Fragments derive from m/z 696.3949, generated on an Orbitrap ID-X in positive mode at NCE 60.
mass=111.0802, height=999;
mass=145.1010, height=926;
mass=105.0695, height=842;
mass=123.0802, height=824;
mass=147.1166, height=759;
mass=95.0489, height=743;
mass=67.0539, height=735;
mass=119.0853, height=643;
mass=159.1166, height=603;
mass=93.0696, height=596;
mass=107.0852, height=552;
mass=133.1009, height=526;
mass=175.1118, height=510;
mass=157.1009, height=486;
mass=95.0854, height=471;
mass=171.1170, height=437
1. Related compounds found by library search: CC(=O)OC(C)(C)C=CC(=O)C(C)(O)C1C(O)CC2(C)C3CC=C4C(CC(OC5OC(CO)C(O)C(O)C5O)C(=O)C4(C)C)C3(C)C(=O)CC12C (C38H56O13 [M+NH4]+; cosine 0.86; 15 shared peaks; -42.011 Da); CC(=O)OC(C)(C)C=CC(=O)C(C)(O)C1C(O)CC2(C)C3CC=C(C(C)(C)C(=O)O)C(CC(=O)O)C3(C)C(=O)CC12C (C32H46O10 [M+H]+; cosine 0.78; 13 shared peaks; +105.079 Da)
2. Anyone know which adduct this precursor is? [M+NH4]+
3. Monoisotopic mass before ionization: 678.3615
4. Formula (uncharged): C36H54O12
5. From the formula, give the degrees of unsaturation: 10
6. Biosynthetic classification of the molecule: Terpenoids; Triterpenoids; Cucurbitane triterpenoids
7. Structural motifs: ketone, alcohol, glycoside, steroid-type tetracycle
8. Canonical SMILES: CC(C)(O)C=CC(=O)C(C)(O)C1C(O)CC2(C)C3CC=C4C(CC(OC5OC(CO)C(O)C(O)C5O)C(=O)C4(C)C)C3(C)C(=O)CC12C
9. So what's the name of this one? arvenin III
